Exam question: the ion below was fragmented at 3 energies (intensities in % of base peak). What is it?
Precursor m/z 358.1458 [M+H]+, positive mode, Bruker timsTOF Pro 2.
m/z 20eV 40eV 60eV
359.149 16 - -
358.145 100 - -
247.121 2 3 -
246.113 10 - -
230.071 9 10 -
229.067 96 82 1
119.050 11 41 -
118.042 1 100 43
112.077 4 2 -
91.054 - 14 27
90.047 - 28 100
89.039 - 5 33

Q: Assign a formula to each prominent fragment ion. 229.067 C14H10FO2+; 91.054 C7H7+. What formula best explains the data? C20H20FNO4. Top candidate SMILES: O=C(O)C1CCN(C(=O)c2cccc(COc3cccc(F)c3)c2)CC1.
